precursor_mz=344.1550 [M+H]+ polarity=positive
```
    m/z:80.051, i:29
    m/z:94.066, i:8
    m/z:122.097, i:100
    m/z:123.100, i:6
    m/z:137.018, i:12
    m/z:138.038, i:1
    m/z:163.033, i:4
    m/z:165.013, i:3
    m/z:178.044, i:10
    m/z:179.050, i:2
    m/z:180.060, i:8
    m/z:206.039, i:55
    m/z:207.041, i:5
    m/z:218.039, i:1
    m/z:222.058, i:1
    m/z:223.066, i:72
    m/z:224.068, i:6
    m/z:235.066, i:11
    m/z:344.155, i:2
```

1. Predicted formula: C17H21N5OS
2. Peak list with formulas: 235.066 C10H11N4OS+; 223.066 C9H11N4OS+; 206.039 C9H8N3OS+; 180.060 C8H10N3S+; 178.044 C8H8N3S+; 122.097 C8H12N+; 94.066 C6H8N+; 80.051 C5H6N+
3. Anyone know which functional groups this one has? amide; thiophene; pyrimidine
4. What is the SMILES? CCCn1ccc(CNC(=O)c2sc3nc(C)nc(N)c3c2C)c1
5. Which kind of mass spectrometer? Bruker timsTOF Pro 2
6. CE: 40 eV
7. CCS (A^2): 194.2
